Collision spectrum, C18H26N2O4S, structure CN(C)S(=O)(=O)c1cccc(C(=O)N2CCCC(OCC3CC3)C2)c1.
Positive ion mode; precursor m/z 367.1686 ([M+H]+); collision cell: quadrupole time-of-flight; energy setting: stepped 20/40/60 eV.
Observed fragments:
77.0394[6%] C6H5+
84.0815[4%] C5H10N+
105.0340[26%] C7H5O+
108.0814[3%] C7H10N+
120.0211[3%] C7H4O2+
121.0289[9%] C7H5O2+
168.9958[31%] C7H5O3S+
184.0434[3%] C8H10NO2S+
212.0381[100%] C9H10NO3S+
295.1117[31%] C14H19N2O3S+
313.1224[98%] C14H21N2O4S+
367.1696[28%] C18H27N2O4S+
